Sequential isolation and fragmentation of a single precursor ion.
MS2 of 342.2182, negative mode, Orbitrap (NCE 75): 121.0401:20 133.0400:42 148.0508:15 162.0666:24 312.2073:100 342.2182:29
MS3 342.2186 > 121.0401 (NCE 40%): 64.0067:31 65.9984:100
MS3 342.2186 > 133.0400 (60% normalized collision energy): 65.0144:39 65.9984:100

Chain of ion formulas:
C20H28N3O2- -(C14H23NO)-> C6H5N2O-
C20H28N3O2- -(C13H23NO)-> C7H5N2O-
Adduct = [M-H]-
Formula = C20H29N3O2
Smiles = CN(CC12CC3CC(CC(C3)C1)C2)C(=O)c1cn[nH]c1C1CCOC1
